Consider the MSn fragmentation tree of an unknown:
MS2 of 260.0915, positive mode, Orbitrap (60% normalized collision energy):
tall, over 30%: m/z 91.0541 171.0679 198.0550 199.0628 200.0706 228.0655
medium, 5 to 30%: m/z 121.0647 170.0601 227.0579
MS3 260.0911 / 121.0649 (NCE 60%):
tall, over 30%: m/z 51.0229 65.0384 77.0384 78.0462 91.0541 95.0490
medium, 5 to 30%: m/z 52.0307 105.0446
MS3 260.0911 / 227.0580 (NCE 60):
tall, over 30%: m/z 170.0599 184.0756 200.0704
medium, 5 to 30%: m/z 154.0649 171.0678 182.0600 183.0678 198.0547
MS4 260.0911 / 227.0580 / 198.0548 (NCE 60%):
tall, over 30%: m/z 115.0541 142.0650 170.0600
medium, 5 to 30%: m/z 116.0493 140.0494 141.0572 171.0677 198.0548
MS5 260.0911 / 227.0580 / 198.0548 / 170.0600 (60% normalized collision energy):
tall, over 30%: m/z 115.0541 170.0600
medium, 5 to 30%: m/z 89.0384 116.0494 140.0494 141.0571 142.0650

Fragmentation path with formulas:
C14H14NO4+, minus C6H5NO3 gives C8H9O+
C14H14NO4+, minus CH5O gives C13H9NO3+, minus CHO gives C12H8NO2+, minus CO gives C11H8NO+
Adduct: [M+H]+
Formula: C14H13NO4
Smiles: c1cc(=O)n(-c2cc(C)ccc2OC)cc1C(=O)O
